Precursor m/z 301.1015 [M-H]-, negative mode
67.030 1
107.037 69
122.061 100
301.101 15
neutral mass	302.1089
candidate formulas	C16H18N2O2S (-0.4 ppm), C14H20FO4P (+1.5 ppm), C13H22ClF3S (+1.6 ppm), C10H24Cl2N4S (-3.6 ppm), C10H21Cl2FN4O (+3.7 ppm); 24 CHNOPSFCl formulas within 5 ppm
formula	C16H18N2O2S
fragments	122.061 C7H8NO-, 107.037 C6H5NO-
smiles	COc1cccc(NC(=O)NCC2(c3cccs3)CC2)c1
instrument	Orbitrap ID-X
collision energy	stepped or merged NCE 15/20/60
